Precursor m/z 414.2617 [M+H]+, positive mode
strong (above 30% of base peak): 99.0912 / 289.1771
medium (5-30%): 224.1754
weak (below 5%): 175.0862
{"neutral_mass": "413.2539", "candidate_formulas": "C18H40NO7P (+0.4 ppm), C21H31N7O2 (+1.2 ppm), C21H39N3OS2 (+2.3 ppm), C20H41ClFNO2S (+3.3 ppm), C26H33F2NO (+3.4 ppm); 25 CHNOPSFCl formulas within 5 ppm", "formula": "C21H31N7O2", "fragments": "289.1771 C14H21N6O+; 224.1754 C12H22N3O+; 99.0912 C5H11N2+", "groups": "tertiary amine; urea; benzene ring; piperazine", "smiles": "C(=O)(NC1CCCCC1)N1CCN(Cc2nnnn2-c2ccc(OCC)cc2)CC1", "instrument": "Orbitrap ID-X", "collision_energy": "NCE 20%"}
